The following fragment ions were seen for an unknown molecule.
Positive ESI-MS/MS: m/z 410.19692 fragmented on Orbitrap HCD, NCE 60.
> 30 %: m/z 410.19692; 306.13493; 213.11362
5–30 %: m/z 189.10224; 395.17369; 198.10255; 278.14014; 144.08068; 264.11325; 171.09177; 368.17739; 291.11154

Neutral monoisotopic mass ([M+H]+): 410.19692 - 1.0073 = 409.1896 Da
Formula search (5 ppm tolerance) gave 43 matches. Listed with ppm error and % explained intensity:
C25H23N5O -1.5 ppm, 97%
C17H25ClFN9 -2.2 ppm, 90%
C19H28ClF4N3 -2.8 ppm, 80%
C16H31F4NO4S -3.3 ppm, 75%
C22H24FN5O2 -4.3 ppm, 90%
Chosen: C25H23N5O. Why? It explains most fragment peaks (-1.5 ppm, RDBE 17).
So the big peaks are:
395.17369 C24H21N5O+, loss of a methyl radical (CH3)
306.13493 C17H16N5O+, loss of C8H8
291.11154 C16H13N5O+, loss of C9H11
278.14014 C16H16N5+, loss of C9H8O
198.10255 C12H12N3+, loss of C13H12N2O
171.09177 C11H11N2+, loss of C14H13N3O
Parts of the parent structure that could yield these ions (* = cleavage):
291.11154 *C(=O)c1cnc(Nc2nc(C)c3cc(CC)ccc3n2)nc1*
278.14014 *Cc1nc(Nc2nc(C)c3cc(CC)ccc3n2)ncc1*
171.09177 *c1nc(C)c2cc(CC)ccc2n1
Note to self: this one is CCc1ccc2nc(Nc3ncc4c(n3)CC(c3ccccc3)CC4=O)nc(C)c2c1, C25H23N5O.
